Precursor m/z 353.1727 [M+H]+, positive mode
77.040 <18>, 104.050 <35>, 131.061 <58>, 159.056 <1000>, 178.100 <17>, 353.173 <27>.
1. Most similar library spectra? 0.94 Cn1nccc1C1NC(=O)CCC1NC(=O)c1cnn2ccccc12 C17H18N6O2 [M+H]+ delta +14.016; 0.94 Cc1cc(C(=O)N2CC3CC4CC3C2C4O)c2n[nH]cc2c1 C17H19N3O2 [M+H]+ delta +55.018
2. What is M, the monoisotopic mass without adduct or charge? 352.1648
3. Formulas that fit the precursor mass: C18H20N6O2 (+1.8 ppm), C23H25FS (-1.9 ppm), C17H24F4O3 (-2.1 ppm), C16H25N4O3P (-2.9 ppm), C23H22F2O (+4.4 ppm); 58 CHNOPSFCl formulas within 10 ppm
4. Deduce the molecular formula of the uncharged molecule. C18H20N6O2
5. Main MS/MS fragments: 159.056 C9H7N2O+; 131.061 C8H7N2+; 104.050 C7H6N+
6. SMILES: Cc1ccn2ncc(C(=O)NC3CCC(=O)NC3c3ccnn3C)c2c1
7. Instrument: Bruker timsTOF Pro 2
8. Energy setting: 20/40/60 eV combined
9. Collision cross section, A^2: 188.6
